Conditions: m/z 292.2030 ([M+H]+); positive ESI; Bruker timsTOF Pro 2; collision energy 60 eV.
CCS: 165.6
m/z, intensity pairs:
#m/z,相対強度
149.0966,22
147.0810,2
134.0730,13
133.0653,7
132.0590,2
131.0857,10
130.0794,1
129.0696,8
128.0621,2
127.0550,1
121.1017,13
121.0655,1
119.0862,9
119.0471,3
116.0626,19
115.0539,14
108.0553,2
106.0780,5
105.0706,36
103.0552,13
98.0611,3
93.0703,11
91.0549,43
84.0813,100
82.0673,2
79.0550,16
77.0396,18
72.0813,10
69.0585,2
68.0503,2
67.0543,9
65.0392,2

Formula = C16H25N3O2
Groups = phenol, primary amine, urea, benzene ring
Smiles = Cc1cc(CCNC(=O)NCCC2(N)CC2)cc(C)c1O
